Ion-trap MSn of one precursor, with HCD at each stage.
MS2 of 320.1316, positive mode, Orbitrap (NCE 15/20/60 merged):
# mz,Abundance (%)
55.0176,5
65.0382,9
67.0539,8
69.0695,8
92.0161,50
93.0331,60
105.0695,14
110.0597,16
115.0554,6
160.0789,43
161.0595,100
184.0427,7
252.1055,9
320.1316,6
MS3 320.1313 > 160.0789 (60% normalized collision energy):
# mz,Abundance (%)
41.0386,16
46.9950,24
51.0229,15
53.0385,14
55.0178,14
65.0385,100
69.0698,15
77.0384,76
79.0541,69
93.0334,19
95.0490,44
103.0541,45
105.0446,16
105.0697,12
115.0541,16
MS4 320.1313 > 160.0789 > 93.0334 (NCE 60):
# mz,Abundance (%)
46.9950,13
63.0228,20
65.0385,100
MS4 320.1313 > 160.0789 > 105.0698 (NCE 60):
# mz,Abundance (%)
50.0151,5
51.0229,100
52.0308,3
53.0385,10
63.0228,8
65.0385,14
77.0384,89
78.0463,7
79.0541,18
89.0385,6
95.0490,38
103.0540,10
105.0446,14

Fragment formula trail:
C17H22NO3S+ -(C10H8O2)-> C7H14NOS+ -(CH9NS)-> C6H5O+
How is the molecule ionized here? [M+H]+. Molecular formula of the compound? C17H21NO3S. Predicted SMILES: O=C(CSC1CCCC1)NCC(c1ccco1)c1ccco1.
